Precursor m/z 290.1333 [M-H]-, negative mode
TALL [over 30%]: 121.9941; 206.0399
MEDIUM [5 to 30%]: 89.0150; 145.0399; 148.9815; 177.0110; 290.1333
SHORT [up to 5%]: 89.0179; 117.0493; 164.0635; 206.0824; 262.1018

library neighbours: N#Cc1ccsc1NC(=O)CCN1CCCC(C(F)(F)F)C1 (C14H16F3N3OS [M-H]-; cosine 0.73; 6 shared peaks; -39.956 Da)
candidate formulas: C9H20F3N3O4 (0.0 ppm), C15H21N3OS (+0.1 ppm), C20H18FN (-6.0 ppm); 21 CHNOPSFCl formulas within 10 ppm
formula: C15H21N3OS
fragments: 206.0399 C9H8N3OS-, 177.0110 C8H5N2OS-, 148.9815 C6HN2OS-, 121.9941 C5H2N2S-
smiles: CC(C)CN(CCC(=O)Nc1sccc1C#N)C1CC1
name: N-(3-cyanothiophen-2-yl)-3-[cyclopropyl(2-methylpropyl)amino]propanamide
instrument: Bruker timsTOF Pro 2
collision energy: 40 eV
ccs: 170.6
